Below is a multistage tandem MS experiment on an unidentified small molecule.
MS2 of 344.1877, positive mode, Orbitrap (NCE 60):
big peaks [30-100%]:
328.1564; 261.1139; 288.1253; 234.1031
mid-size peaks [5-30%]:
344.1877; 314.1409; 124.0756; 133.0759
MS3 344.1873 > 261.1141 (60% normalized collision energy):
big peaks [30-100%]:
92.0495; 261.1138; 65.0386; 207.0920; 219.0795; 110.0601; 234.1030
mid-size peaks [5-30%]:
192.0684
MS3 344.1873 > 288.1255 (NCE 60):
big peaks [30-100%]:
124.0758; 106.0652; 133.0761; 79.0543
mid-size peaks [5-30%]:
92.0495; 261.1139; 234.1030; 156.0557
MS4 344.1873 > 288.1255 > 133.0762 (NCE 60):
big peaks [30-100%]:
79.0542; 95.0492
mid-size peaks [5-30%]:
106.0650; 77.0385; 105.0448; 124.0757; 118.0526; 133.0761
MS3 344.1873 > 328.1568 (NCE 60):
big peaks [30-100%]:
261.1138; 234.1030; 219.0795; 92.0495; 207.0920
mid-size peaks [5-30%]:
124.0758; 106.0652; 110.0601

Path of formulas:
C21H22N5+ -(C4H8)-> C17H14N5+
C21H22N5+ -(CH4)-> C20H18N5+
What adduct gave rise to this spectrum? [M+H]+
Provide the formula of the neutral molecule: C21H21N5
Predicted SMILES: Cc1cccc(-c2[nH]c(C(C)(C)C)nc2-c2ccc3nccnc3c2)n1
